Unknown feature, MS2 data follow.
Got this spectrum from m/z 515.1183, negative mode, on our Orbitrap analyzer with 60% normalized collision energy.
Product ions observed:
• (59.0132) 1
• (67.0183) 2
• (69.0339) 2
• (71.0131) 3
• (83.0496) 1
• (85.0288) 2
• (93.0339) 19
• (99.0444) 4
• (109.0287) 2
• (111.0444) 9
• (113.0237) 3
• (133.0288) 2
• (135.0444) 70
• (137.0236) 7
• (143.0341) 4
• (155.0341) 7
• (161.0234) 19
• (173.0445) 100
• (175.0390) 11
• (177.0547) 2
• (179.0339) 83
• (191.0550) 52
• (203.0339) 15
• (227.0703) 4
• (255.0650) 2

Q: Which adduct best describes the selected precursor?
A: [M-H]-
Q: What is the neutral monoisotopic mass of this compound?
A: 516.1268
Q: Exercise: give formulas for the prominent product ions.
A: 179.0339 C9H7O4-; 173.0445 C7H9O5-; 135.0444 C8H7O2-
Q: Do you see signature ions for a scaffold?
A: 191.0550 = quinate, 179.0339 = caffeate
Q: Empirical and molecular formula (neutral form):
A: C25H24O12
Q: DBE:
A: 14
Q: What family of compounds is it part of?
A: Organooxygen compounds
Q: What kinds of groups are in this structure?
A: carboxylic acid, ester, phenol, alcohol, benzene ring
Q: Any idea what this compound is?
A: 1,4-Dicaffeoylquinic acid
Q: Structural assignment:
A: O=C(C=Cc1ccc(O)c(O)c1)OC1C(O)CC(OC(=O)C=Cc2ccc(O)c(O)c2)(C(=O)O)CC1O
